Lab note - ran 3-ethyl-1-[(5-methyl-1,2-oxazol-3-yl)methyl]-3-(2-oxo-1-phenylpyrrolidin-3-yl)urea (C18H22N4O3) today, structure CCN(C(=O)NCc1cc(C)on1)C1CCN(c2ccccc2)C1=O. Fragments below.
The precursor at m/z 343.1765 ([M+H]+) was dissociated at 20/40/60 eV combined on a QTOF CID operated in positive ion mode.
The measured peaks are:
abundant: 343.1773 [C18H23N4O3+] / 205.1345 [C12H17N2O+] / 139.0508 [C6H7N2O2+] / 106.0656 [C7H8N+]
less abundant: 325.1668 [C18H21N4O2+] / 250.1192 [C12H16N3O3+] / 222.0877 [C10H12N3O3+] / 220.1088 [C11H14N3O2+] / 203.1183 [C12H15N2O+] / 187.1235 [C12H15N2+] / 96.0449 [C5H6NO+] / 84.0812 [C5H10N+] / 72.0812 [C4H10N+]
low abundance: 231.1139 [C13H15N2O2+] / 160.0761 [C10H10NO+] / 132.0815 [C9H10N+] / 132.0449 [C8H6NO+] / 112.0763 [C6H10NO+] / 104.0498 [C7H6N+] / 77.0390 [C6H5+]
